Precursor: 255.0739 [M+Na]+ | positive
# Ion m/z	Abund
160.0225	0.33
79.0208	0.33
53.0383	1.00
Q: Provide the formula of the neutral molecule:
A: C12H12N2O3
Q: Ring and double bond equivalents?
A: 8
Q: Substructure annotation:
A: carboxylic acid; methoxy; benzene ring; imidazole
Q: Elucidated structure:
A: COc1ccc(C)cc1-n1cnc(C(=O)O)c1
Q: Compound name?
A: 1-(2-methoxy-5-methylphenyl)-1H-imidazole-4-carboxylic acid
Q: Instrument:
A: Orbitrap ID-X
Q: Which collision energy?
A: NCE 60
